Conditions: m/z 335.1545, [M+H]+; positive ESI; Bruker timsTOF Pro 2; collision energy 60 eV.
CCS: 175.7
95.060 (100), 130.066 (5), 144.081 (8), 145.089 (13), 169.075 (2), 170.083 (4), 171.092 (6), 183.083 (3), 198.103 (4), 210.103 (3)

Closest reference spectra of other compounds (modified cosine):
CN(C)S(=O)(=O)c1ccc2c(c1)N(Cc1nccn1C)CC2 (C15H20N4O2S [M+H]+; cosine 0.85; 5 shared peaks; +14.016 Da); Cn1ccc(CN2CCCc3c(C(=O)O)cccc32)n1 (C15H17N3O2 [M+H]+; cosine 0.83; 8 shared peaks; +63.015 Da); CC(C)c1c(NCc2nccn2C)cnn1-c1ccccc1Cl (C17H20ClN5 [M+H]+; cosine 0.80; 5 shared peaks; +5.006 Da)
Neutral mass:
334.1463
Which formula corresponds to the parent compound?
C16H22N4O2S
Structure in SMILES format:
CN(C)S(=O)(=O)c1ccc2c(c1)N(Cc1nccn1C)CCC2
